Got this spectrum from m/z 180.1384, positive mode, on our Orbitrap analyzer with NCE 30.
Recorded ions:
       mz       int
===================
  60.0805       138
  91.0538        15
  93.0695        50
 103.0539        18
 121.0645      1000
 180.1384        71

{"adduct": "[M]+", "formula": "C11H18NO+", "name": "Candicine", "smiles": "C[N+](C)(C)CCc1ccc(O)cc1", "reported_from": "Zanthoxylum rhoifolium, Zanthoxylum martinicense"}
